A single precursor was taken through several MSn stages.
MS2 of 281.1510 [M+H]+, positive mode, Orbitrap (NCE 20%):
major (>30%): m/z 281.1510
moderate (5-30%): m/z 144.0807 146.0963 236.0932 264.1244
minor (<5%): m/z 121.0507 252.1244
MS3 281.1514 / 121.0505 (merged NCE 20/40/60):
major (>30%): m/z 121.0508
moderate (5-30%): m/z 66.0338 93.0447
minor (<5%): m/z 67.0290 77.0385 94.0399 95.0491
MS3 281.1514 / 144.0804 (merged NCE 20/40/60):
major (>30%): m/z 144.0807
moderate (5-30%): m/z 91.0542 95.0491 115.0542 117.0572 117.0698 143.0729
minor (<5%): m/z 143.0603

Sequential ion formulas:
C15H17N6+, minus C10H12N2 gives C5H5N4+
C15H17N6+, minus C5H7N5 gives C10H10N+
Predicted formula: C15H16N6. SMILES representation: NCCC1CN(c2ncnc3[nH]ncc23)c2ccccc21.
